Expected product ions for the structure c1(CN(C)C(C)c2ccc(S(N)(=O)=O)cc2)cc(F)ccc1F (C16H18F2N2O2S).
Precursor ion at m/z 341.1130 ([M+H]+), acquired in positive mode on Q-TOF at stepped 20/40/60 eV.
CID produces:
idx	Product m/z	int
1	77.0398	8
2	79.9811	3
3	91.0554	4
4	93.0710	5
5	103.0553	19
6	104.0629	12
7	105.0705	7
8	120.0818	46
9	121.0656	17
10	127.0364	66
11	158.0785	63
12	184.0433	100
13	341.1138	15
CCS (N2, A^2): 179.9
